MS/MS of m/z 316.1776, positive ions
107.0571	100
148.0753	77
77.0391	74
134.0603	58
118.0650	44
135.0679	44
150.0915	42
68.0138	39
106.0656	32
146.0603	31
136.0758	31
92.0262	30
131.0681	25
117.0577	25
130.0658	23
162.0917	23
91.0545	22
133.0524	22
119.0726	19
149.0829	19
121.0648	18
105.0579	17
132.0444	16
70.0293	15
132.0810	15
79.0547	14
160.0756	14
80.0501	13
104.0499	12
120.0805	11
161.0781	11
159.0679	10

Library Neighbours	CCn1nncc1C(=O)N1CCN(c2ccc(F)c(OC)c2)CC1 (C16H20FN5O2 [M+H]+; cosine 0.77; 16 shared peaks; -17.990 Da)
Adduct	[M+H]+
Candidate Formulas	C13H22FN5O3 (-1.1 ppm), C16H21N5O2 (+2.5 ppm), C15H26ClN3O2 (-3.3 ppm), C11H21F4N5O (+6.7 ppm), C15H25NO6 (+6.8 ppm); 23 CHNOPSFCl formulas within 10 ppm
Formula	C16H21N5O2
Fragments	148.0753 C9H10NO+; 134.0603 C8H8NO+; 77.0391 C6H5+
Diagnostic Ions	77.0391 = phenyl
Smiles	n1(CC)nncc1C(=O)N1CCN(c2cccc(OC)c2)CC1
Instrument	Bruker timsTOF Pro 2
Collision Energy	60 eV
Ccs	182.4
